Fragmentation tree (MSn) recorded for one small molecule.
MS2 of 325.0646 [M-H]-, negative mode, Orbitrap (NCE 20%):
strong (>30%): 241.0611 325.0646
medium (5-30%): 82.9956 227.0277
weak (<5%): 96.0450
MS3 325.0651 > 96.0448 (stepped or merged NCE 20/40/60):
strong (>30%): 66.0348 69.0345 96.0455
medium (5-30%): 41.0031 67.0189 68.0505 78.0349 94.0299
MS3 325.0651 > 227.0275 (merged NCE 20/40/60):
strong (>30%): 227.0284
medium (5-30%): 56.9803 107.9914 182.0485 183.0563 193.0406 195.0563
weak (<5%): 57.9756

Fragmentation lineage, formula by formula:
C17H13N2O3S- -(C12H7NO2S)-> C5H6NO-
C17H13N2O3S- -(C5H6O2)-> C12H7N2OS-
FORMULA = C17H14N2O3S
SMILES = O=C(Nc1ccccc1C(=O)NCc1ccco1)c1cccs1
